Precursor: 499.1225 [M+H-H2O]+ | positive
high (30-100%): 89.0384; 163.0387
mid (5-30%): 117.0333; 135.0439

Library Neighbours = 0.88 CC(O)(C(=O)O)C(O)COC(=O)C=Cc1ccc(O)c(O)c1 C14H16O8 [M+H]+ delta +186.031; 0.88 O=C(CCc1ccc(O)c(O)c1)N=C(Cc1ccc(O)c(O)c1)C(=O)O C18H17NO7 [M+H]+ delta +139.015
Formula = C25H24O12
Np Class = Shikimates and Phenylpropanoids > Phenylpropanoids (C6-C3)
Smiles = O=C(C=Cc1ccc(O)c(O)c1)OC1CC(O)(C(=O)O)CC(O)C1OC(=O)C=Cc1ccc(O)c(O)c1
Main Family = Asteraceae
Instrument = Orbitrap ID-X, MSn scans merged into one pseudo-MS2
Collision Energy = NCE 20/30/40/60 merged
